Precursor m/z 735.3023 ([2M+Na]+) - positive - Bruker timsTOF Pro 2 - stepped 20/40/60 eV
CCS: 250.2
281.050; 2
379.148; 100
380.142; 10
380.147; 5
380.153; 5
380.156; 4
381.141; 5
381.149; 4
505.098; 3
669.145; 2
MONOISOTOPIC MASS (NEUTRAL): 356.1570
Molecular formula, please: C17H25FN2O3S
